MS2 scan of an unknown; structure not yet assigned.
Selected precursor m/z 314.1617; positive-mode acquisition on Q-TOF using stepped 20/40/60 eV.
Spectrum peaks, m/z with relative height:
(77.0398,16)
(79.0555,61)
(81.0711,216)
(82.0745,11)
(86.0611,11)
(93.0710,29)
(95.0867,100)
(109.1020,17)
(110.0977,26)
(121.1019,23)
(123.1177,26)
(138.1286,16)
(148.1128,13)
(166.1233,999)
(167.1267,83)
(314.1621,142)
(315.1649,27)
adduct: [M+H]+
neutral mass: 313.1539
precursor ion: C16H20N5O2+
fragments: 166.1233 C10H16NO+, 95.0867 C7H11+, 81.0711 C6H9+, 79.0555 C6H7+
formula: C16H19N5O2
smiles: O=C(c1nc(-c2cnccn2)no1)N1CCC(C2CCC2)CC1
name: 2-[5-(4-cyclobutylpiperidine-1-carbonyl)-1,2,4-oxadiazol-3-yl]pyrazine
